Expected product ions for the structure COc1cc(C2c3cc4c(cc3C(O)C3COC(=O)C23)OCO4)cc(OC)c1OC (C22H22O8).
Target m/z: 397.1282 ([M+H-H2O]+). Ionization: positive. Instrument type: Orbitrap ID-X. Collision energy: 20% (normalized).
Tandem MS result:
186.067  0.28
214.062  0.42
229.051  0.47 C13H9O4+
313.109  1.00 C18H17O5+
397.131  0.89 C22H21O7+
